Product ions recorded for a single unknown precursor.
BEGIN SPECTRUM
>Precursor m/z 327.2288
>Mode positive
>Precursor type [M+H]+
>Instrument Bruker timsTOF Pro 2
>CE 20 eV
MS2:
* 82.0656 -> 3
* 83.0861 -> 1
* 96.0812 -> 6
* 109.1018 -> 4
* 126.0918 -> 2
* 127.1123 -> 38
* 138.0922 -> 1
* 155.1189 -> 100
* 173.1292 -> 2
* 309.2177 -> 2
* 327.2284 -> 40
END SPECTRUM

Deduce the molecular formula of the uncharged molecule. C17H30N2O4
Tentative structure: CNC(=O)CC1(O)CCCN(C(=O)C(C)(C)C2CCOCC2)C1
